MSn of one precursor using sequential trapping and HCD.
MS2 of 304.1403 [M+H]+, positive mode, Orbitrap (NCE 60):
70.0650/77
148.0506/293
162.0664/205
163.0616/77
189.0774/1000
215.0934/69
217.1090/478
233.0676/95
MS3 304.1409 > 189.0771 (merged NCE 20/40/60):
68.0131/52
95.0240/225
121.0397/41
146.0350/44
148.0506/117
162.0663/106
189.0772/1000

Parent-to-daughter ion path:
C14H18N5O3+ -(C5H9NO2)-> C9H9N4O+
formula	C14H17N5O3
class	Organoheterocyclic compounds > Diazinanes > Piperazines
smiles	CCn1cc(C(=O)O)c(=O)c2cnc(N3CCNCC3)nc21
name	pipemidic acid
